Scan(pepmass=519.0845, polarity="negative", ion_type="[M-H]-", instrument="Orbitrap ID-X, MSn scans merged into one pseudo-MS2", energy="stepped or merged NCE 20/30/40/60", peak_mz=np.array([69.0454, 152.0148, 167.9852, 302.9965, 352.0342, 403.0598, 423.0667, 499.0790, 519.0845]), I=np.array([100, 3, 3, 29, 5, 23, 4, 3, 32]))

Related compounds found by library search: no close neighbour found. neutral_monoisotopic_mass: 520.0937. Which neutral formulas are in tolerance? C17H23ClF2N2O12 (+2.0 ppm), C21H18ClF5N4O4 (-3.6 ppm), C13H21ClF3N10O3PS (+4.0 ppm), C30H20F4S2 (-4.8 ppm), C29H23Cl2FN2S (-4.9 ppm); 325 CHNOPSFCl formulas within 5 ppm. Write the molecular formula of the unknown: C21H18ClF5N4O4. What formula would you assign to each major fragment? 499.0790 C21H16ClF4N4O4-. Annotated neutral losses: FH (hydrogen fluoride) to 499.0790. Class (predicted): Anilides. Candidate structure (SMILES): OCc1nn(-c2cc(OC(C)C(F)(F)F)c(C(=O)Nc3c(F)cccc3Cl)cc2F)c(=O)n1CC.
